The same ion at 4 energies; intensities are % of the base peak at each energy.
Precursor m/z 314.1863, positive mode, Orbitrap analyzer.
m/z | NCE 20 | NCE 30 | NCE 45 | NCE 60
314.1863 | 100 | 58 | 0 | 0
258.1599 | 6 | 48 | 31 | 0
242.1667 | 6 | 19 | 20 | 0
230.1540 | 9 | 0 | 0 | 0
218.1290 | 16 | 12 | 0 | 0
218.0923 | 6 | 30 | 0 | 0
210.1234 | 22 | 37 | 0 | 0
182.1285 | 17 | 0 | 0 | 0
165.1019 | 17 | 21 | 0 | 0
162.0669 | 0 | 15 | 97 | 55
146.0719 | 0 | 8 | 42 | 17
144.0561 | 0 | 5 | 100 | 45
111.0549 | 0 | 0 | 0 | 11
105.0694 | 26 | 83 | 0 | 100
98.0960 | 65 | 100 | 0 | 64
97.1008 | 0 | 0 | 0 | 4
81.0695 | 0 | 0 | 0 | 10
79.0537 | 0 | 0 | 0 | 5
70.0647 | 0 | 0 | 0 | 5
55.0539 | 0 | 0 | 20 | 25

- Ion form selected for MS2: [M+H]+
- Which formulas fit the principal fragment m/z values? 258.1599 C15H20N3O+, 218.1290 C12H16N3O+, 218.0923 C11H12N3O2+, 162.0669 C8H8N3O+, 146.0719 C8H8N3+, 144.0561 C8H6N3+, 98.0960 C6H12N+, 55.0539 C4H7+
- Deduce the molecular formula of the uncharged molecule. C18H23N3O2
- What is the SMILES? C1CCCC(Nc2nc(C(=O)OCC)nc3ccccc23)CC1
